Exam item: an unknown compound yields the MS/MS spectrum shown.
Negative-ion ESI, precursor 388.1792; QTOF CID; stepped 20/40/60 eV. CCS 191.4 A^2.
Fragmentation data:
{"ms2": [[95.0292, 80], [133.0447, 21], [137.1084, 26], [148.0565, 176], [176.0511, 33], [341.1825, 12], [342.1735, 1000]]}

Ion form [M+HCOO]-; neutral M computed as 388.1792 - 44.9982 = 343.1810.
Mass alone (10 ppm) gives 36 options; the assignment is C18H22FN5O, error +0.5 ppm, RDBE 10.
Main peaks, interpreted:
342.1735 C18H21FN5O-, loss of formic acid from the adduct (CH2O2)
148.0565 C9H7FN-, loss of C10H16N4O3
95.0292 C6H4F-, loss of C13H19N5O3
Correct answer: C1(NC(=O)N2CCC(Cn3ccnn3)CC2)CCc2c(F)cccc21 with formula C18H22FN5O
